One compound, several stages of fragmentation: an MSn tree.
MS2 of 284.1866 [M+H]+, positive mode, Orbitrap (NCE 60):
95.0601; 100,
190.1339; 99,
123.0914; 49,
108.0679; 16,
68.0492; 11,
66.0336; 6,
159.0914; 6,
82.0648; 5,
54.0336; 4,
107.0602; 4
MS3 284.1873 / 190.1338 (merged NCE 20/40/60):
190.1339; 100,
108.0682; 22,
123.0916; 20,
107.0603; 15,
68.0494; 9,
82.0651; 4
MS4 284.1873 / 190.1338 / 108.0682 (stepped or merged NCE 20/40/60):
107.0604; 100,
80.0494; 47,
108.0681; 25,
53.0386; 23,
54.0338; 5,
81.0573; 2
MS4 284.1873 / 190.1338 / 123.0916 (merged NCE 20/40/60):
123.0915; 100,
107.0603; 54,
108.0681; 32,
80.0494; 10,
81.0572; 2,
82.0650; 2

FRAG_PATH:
C16H22N5+, minus C5H6N2 gives C11H16N3+, minus C5H8N gives C6H8N2+
What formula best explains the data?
C16H21N5
What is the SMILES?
Cc1[nH]ncc1CN(C)c1nc(C2CC2)nc2c1CCC2
